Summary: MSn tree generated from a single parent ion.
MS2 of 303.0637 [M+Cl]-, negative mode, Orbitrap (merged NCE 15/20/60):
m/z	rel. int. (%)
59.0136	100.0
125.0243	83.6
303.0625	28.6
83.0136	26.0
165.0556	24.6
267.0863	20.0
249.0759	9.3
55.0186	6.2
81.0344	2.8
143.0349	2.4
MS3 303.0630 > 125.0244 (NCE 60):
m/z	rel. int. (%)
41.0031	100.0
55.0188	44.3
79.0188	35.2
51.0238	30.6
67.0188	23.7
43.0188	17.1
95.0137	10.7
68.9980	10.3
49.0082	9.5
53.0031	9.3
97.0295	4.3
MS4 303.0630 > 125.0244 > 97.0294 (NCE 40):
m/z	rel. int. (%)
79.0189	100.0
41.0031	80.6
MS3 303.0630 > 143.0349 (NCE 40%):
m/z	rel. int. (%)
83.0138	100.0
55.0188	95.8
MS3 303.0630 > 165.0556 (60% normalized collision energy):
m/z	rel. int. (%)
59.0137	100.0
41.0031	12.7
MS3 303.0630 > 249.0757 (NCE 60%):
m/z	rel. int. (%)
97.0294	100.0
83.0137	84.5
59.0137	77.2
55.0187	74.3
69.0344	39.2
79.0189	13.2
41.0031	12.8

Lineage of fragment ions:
C13H16ClO6- -(C7H11ClO3)-> C6H5O3- -(CO)-> C5H5O2-
C13H16ClO6- -(C7H9ClO2)-> C6H7O4-
C13H16ClO6- -(C4H7ClO3)-> C9H9O3-
C13H16ClO6- -(ClH3O)-> C13H13O5-
FORMULA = C13H16O6
SMILES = O=C1CC(O)C(C(O)C(O)C(O)c2ccccc2)O1
NAME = (4R,5S)-4-hydroxy-5-[(1S,2R,3R)-1,2,3-trihydroxy-3-phenylpropyl]oxolan-2-one
